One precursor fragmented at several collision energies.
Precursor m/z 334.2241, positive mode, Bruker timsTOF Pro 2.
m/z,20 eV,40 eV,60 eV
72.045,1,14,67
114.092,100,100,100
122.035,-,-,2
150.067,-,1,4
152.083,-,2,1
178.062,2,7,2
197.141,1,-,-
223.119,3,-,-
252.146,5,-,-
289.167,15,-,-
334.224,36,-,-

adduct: [M+H]+
fragments: 289.167 C15H21N4O2+, 114.092 C6H12NO+, 72.045 C3H6NO+
formula: C17H27N5O2
name: N-{1-[3-(dimethylcarbamoyl)propyl]-1H-pyrazol-3-yl}-6,6-dimethyl-3-azabicyclo[3.1.0]hexane-3-carboxamide
smiles: CN(C)C(=O)CCCn1ccc(NC(=O)N2CC3C(C2)C3(C)C)n1
